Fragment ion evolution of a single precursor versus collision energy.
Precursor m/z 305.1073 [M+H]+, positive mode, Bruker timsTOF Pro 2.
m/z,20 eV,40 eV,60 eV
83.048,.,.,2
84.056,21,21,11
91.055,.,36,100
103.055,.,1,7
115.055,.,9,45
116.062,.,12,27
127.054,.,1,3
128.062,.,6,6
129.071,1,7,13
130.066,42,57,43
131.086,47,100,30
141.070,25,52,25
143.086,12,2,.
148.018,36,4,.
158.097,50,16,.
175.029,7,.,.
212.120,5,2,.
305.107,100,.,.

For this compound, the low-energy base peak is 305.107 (C14H17N4O2S+) and the high-energy base peak is 91.055 (C7H7+).
{"formula": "C14H16N4O2S", "smiles": "Cn1nncc1S(=O)(=O)NC1C2CCc3ccccc3C21"}
